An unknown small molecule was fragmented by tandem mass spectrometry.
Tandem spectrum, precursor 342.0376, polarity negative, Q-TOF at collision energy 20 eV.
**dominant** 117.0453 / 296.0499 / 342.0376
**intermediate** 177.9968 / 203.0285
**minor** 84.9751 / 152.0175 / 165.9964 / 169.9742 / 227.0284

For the [M-H]- case the neutral comes to 342.0376 + 1.0073 = 343.0449 Da.
Accurate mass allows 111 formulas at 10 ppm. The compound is C16H13N3O2S2 (-0.1 ppm, 12 rings plus double bonds).
Interpretation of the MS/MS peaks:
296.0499 C15H10N3O2S-, loss of CH2S
203.0285 C10H7N2OS-, loss of C6H5NOS
177.9968 C8H4NO2S-, loss of C8H8N2S
117.0453 C7H5N2-, loss of C9H7NO2S2
In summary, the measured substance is N#Cc1ccc(NC(=O)C2CSCN2C(=O)c2ccsc2)cc1, of composition C16H13N3O2S2.
A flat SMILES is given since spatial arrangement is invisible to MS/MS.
